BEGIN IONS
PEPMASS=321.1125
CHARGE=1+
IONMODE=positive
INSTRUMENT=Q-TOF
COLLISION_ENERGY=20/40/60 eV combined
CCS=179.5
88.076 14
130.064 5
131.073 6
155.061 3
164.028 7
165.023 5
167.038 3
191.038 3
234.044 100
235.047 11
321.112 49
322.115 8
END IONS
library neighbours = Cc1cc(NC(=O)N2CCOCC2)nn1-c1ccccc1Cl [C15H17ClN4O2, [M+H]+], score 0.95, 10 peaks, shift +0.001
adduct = [M+H]+
neutral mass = 320.1040
formula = C15H17ClN4O2
smiles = Cc1cc(NC(=O)N2CCOCC2)nn1-c1cccc(Cl)c1
